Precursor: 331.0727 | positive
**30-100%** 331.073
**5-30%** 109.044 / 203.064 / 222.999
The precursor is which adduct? [M+H]+. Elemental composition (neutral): C17H15FN2S2. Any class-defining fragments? 109.044 = fluorobenzyl. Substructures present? thioether; benzene ring; thiophene; pyrimidine; aryl fluoride. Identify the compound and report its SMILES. c12nc(C)nc(SCc3ccc(F)cc3)c1c1c(s2)CCC1. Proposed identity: 4-[(4-fluorobenzyl)sulfanyl]-2-methyl-6,7-dihydro-5H-cyclopenta[4,5]thieno[2,3-d]pyrimidine. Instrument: Orbitrap ID-X. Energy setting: NCE 20.
